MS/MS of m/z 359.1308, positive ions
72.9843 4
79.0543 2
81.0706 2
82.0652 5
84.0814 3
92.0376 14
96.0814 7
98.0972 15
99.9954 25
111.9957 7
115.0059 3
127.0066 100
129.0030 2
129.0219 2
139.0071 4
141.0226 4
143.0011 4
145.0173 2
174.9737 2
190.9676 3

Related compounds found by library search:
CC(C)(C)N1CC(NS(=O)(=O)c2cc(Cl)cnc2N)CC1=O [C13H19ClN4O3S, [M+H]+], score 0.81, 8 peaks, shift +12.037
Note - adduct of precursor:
[M+H]+
Candidate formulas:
C12H18N6O7 (-0.5 ppm), C15H23ClN4O2S (+1.4 ppm), C18H16F2N4O2 (-1.7 ppm), C7H19ClF4N8O2 (-5.7 ppm); 92 CHNOPSFCl formulas within 10 ppm
What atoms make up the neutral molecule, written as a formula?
C15H23ClN4O2S
Which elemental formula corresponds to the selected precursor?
C15H24ClN4O2S+
Candidate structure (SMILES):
Nc1ncc(Cl)cc1S(=O)(=O)N1CCCCC(N2CCCC2)C1
Which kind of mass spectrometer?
Bruker timsTOF Pro 2
Which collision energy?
60 eV
CCS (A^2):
177.6
